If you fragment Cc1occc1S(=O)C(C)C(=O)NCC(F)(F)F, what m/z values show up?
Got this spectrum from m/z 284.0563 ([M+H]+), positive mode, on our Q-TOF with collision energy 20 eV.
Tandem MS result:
214.0513: 6; 202.0155: 39 (C5H7F3NO2S+); 188.0365: 4 (C7H10NO3S+); 186.0206: 43 (C5H7F3NOS+); 158.0254: 10; 155.0566: 100; 154.0479: 7 (C5H7F3NO+); 145.9892: 9; 129.0015: 21; 126.0541: 5; 126.0167: 10 (C3H3F3NO+); 113.0065: 52; 106.0107: 2 (C3H2F2NO+); 100.0375: 2 (C2H5F3N+); 99.0455: 4; 97.0288: 19; 82.0419: 2 (C5H6O+); 81.0341: 7; 77.0062: 33 (C2H5OS+)
